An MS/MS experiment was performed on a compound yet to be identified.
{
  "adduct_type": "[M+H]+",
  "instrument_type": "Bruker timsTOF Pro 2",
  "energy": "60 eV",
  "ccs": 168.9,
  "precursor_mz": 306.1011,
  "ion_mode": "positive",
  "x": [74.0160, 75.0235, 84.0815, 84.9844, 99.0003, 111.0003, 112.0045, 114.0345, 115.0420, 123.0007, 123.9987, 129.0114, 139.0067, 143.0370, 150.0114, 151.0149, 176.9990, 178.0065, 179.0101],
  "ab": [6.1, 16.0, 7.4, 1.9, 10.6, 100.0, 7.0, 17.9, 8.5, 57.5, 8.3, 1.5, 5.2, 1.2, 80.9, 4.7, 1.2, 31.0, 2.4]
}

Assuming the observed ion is [M+H]+, M is 306.1011 - 1.0073 = 305.0938 Da.
Elemental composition C15H16ClN3O2 (+2.4 ppm, RDBE 9), picked from 49 formulas within 10 ppm.
Here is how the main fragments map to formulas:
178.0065 C9H5ClNO+, loss of C6H12N2O
150.0114 C8H5ClN+, loss of C7H12N2O2
114.0345 C8H4N+, loss of C7H13ClN2O2
111.0003 C6H4Cl+, loss of C9H13N3O2
75.0235 C6H3+, loss of C9H14ClN3O2
Answer: C15H16ClN3O2, NC1CCN(C(=O)c2conc2-c2ccc(Cl)cc2)CC1
